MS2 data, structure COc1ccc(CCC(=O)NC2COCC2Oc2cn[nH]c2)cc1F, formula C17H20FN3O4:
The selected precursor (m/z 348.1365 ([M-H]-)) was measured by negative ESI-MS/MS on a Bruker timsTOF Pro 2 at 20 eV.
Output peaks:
tall (>30%): 119.050 [C8H7O-],168.079,196.077 [C10H11FNO2-]
medium (5-30%): 158.083 [C7H12NO3-]
